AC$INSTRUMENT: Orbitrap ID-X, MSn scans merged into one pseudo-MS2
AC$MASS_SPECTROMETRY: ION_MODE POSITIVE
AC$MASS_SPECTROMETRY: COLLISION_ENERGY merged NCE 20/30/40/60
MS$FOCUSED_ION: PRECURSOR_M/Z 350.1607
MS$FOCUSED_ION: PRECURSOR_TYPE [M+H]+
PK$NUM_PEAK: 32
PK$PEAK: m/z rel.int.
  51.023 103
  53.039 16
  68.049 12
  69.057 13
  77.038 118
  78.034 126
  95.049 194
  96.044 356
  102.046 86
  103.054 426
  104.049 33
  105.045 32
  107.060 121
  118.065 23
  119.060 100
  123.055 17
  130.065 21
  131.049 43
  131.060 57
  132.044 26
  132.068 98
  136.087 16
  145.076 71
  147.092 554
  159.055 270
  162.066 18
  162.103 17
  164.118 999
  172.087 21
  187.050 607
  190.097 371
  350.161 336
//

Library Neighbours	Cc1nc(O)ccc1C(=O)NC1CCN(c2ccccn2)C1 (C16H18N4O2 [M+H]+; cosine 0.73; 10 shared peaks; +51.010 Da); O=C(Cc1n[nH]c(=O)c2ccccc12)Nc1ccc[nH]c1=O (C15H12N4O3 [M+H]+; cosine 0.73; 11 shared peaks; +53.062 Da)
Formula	C19H19N5O2
Fragments	190.097 C10H12N3O+, 187.050 C10H7N2O2+, 164.118 C9H14N3+, 159.055 C9H7N2O+, 147.092 C9H11N2+, 96.044 C5H6NO+, 95.049 C6H7O+, 78.034 C5H4N+
Smiles	O=C(Cc1n[nH]c(=O)c2ccccc12)NC1CCN(c2ccccn2)C1
